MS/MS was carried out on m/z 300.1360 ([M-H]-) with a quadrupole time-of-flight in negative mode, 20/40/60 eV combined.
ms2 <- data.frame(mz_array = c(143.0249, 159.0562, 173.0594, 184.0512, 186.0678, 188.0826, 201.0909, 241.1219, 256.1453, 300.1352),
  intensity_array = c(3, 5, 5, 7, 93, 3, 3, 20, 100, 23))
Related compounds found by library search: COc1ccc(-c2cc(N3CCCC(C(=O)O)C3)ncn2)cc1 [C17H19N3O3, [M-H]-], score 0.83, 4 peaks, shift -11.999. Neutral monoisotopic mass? 301.1426. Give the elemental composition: C16H19N3O3. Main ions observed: 256.1453 C15H18N3O-, 188.0826 C10H10N3O-, 186.0678 C10H8N3O-, 184.0512 C10H6N3O-, 159.0562 C9H7N2O-. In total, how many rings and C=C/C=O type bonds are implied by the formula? 9. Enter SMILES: COc1ccc2nc(N3CC(C)C(C(=O)O)C3)c(C)nc2c1.
